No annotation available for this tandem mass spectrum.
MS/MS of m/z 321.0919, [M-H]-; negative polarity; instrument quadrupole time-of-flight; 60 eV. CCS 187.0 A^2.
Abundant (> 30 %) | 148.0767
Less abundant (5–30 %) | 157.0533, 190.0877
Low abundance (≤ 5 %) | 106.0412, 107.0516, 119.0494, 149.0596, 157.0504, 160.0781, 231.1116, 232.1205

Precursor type [M-H]-; M(neutral) = 321.0919 + 1.0073 = 322.0992 Da.
Elemental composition C15H18N2O4S (+1.4 ppm, RDBE 8), picked from 68 formulas within 10 ppm.
Interpretation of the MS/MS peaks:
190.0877 C11H12NO2-, loss of C4H5NO2S
160.0781 C10H10NO-, loss of C5H7NO3S
148.0767 C9H10NO-, loss of C6H7NO3S
119.0494 C8H7O-, loss of C7H10N2O3S
Solution: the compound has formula C15H18N2O4S and SMILES CC(=O)NCc1ccc(C(=O)NC2(C(=O)O)CCSC2)cc1.
